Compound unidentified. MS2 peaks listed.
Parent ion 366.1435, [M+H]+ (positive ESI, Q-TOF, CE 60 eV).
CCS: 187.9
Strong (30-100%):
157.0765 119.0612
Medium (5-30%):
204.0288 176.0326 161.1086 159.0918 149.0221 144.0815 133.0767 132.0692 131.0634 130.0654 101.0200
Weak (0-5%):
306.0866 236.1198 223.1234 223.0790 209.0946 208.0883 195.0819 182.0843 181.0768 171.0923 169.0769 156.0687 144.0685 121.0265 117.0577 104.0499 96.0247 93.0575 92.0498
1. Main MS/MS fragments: 176.0326 C7H5F3NO+, 157.0765 C10H9N2+, 130.0654 C9H8N+
2. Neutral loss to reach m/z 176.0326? C11H14N2O
3. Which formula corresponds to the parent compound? C18H18F3N3O2
4. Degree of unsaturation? 10
5. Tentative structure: O=C(Nc1ccccc1N1CCCC1)c1ccnc(OCC(F)(F)F)c1
